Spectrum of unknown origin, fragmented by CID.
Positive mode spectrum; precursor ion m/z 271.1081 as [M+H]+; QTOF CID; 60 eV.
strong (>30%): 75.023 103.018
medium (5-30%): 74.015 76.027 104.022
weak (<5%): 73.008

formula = C15H14N2O3
smiles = CN1C(=O)c2ccc(C(=O)N3CC4(CC4)C3)cc2C1=O
name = 5-{5-azaspiro[2.3]hexane-5-carbonyl}-2-methyl-2,3-dihydro-1H-isoindole-1,3-dione
